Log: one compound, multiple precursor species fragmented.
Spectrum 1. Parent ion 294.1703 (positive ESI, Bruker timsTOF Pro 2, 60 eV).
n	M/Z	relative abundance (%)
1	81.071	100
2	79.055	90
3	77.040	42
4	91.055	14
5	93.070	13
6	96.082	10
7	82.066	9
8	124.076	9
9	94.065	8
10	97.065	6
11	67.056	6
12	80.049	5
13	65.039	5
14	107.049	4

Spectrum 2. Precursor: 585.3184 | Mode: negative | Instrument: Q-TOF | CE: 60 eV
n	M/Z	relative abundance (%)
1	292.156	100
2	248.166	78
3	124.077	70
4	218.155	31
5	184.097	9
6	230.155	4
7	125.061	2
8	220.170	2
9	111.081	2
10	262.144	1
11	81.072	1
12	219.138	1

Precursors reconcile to 293.1630 from 294.1703 as [M+H]+, 293.1628 from 585.3184 as [2M-H]-.
1. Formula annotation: C16H23NO4
2. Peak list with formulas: from the [M+H]+ precursor, 93.070 C7H9+, 91.055 C7H7+, 81.071 C6H9+, 79.055 C6H7+, 77.040 C6H5+
3. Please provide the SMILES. O=C(O)C1CN(C(=O)C2CCC3CC32)CC1C1CCOC1
